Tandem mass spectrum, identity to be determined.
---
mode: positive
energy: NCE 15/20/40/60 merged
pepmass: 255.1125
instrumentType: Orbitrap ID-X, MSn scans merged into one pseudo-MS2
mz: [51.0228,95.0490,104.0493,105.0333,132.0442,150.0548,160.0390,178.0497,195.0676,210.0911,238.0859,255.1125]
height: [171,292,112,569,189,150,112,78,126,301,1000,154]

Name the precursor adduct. [M+H]+. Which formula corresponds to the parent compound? C15H14N2O2. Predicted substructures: amide; ketone; aniline nitrogen; benzene ring. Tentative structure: NC(=O)Cc1cccc(C(=O)c2ccccc2)c1N. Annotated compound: Nepafenac.
